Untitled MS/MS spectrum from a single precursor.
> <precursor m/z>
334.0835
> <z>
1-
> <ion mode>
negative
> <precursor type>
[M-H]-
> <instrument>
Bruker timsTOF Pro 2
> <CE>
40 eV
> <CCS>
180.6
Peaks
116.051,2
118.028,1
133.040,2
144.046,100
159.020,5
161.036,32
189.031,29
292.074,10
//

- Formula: C18H13N3O4
- Any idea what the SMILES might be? O=C1COc2ccc(NC(=O)c3cc4ccccc4c(=O)[nH]3)cc2N1
